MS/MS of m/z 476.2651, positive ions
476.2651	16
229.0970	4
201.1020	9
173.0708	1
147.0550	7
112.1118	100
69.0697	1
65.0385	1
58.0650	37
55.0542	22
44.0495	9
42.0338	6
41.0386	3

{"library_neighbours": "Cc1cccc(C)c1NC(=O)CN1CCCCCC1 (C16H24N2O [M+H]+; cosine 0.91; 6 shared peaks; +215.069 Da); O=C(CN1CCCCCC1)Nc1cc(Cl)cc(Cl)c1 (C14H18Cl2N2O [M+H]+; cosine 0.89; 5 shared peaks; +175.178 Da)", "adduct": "[M+H]+", "formula": "C27H33N5O3", "smiles": "O=C(CN1CCCCCC1)Nc1cccc(NC(=O)C2CCN(c3nc4ccccc4o3)CC2)c1", "instrument": "Orbitrap ID-X, MSn scans merged into one pseudo-MS2", "collision_energy": "stepped or merged NCE 20/40/45/60"}
